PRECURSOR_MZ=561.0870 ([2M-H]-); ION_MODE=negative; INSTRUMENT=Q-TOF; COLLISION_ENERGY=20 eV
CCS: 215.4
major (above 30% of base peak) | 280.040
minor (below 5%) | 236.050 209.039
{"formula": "C11H11N3O4S", "precursor_ion": "C22H21N6O8S2-", "fragments": "280.040 C11H10N3O4S-", "smiles": "CN(c1ccccc1C(=O)O)S(=O)(=O)c1cn[nH]c1"}
